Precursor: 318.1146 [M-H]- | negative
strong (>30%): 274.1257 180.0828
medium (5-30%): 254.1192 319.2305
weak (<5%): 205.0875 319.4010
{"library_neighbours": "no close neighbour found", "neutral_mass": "319.1220", "formula": "C17H18FNO4", "neutral_losses": "CO2 (carbon dioxide) to 274.1257", "smiles": "Cc1cc(CNC(=O)C(C)Cc2cccc(F)c2)oc1C(=O)O", "instrument": "Bruker timsTOF Pro 2", "collision_energy": "20 eV", "ccs": "181.4"}
